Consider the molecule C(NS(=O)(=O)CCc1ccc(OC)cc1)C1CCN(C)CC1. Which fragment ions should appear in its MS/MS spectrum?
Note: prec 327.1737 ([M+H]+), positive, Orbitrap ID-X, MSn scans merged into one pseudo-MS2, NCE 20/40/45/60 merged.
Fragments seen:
m=79.054;h=25 C6H7+|m=91.054;h=23 C7H7+|m=95.049;h=24 C6H7O+|m=103.054;h=22 C8H7+|m=105.070;h=35 C8H9+|m=112.112;h=65 C7H14N+|m=135.080;h=67 C9H11O+|m=327.174;h=100 C16H27N2O3S+
